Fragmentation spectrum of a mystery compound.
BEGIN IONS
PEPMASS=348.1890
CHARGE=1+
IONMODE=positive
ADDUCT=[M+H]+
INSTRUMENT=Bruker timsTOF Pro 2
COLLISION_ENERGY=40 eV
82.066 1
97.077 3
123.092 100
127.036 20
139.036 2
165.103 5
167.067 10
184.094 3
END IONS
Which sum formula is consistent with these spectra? C19H23F2N3O
Top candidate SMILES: Cc1n[nH]c(C)c1C(C)CC(=O)NCC1(c2c(F)cccc2F)CC1
